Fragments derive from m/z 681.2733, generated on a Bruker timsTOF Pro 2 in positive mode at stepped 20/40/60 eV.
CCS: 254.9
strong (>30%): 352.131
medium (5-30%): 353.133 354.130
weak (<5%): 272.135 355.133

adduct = [2M+Na]+
formula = C14H23N3O4S
precursor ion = C28H46N6NaO8S2+
